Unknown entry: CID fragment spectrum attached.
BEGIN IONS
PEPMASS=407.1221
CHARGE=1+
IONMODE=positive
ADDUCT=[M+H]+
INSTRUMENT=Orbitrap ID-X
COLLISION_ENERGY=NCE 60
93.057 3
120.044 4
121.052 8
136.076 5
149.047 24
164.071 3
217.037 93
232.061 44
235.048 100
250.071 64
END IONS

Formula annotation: C20H17F3N2O4
Compound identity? Tasquinimod
What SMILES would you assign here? COc1cccc2c1c(O)c(C(=O)N(C)c1ccc(C(F)(F)F)cc1)c(=O)n2C
